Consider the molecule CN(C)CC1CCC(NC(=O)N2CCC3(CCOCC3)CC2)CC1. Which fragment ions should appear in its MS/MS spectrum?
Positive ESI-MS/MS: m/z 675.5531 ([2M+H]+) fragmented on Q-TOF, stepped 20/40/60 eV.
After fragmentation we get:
over 30% at m/z 338.2816.
5 to 30% at m/z 156.1388 183.1504 293.2223.
up to 5% at m/z 182.1171.
